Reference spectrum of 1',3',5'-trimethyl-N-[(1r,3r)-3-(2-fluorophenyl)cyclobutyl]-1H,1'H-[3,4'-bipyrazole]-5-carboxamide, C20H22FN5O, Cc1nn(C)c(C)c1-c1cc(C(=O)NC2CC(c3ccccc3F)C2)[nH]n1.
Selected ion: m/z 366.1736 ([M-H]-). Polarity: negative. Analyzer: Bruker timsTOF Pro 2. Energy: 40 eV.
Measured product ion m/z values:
93.046 4
119.050 15
134.073 40
160.074 14
175.099 100
218.106 3
244.121 87
366.172 10
CCS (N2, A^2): 206.5
